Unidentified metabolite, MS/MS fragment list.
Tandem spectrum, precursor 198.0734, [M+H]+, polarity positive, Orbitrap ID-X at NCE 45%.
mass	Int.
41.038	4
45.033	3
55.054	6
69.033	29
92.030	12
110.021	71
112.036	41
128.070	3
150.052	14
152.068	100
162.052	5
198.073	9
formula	C7H10F3NO2
groups	carboxylic acid, tertiary amine, pyrrolidine, trifluoromethyl
smiles	O=C(O)C1CCN(CC(F)(F)F)C1
name	1-(2,2,2-trifluoroethyl)pyrrolidine-3-carboxylic acid
